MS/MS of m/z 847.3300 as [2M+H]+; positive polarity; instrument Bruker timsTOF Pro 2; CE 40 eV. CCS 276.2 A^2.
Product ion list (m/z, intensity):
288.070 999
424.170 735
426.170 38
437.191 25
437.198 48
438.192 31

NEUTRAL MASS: 423.1617
PRECURSOR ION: C46H51N6O6S2+
FRAGMENTS: 288.070 C15H14NO3S+
FORMULA: C23H25N3O3S
RDBE: 13
GROUPS: amide; aniline nitrogen; sulfonamide; benzene ring
SMILES: c1cc(S(=O)(=O)N(C)c2ccc(C(=O)N3CCn4cccc4C3C)cc2)ccc1C
NAME: N,4-dimethyl-N-(4-{1-methyl-1H,2H,3H,4H-pyrrolo[1,2-a]pyrazine-2-carbonyl}phenyl)benzene-1-sulfonamide
